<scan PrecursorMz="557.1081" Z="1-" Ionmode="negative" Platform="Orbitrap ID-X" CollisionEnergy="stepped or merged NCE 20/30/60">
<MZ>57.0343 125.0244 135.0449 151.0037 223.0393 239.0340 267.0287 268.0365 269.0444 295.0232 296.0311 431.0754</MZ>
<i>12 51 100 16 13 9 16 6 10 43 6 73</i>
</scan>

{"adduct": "[M-H]-", "formula": "C30H22O11", "smiles": "O=C1CC(c2ccc(O)cc2)Oc2c1c(O)cc(O)c2C1C(=O)c2c(O)cc(O)cc2OC1c1ccc(O)c(O)c1"}
